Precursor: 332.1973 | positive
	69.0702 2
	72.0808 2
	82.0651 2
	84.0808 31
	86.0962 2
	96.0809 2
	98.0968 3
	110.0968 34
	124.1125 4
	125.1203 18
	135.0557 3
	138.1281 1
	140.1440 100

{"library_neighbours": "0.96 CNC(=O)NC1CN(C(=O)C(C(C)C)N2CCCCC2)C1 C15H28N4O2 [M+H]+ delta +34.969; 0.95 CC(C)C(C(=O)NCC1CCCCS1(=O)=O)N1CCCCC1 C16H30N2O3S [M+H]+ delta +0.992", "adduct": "[M+H]+", "formula": "C18H25N3O3", "fragments": "140.1440 C9H18N+, 110.0968 C7H12N+, 84.0808 C5H10N+", "smiles": "CC(C)C(C(=O)Nc1ccc2c(c1)NC(=O)CO2)N1CCCCC1", "instrument": "Bruker timsTOF Pro 2", "collision_energy": "60 eV", "ccs": "187.2"}
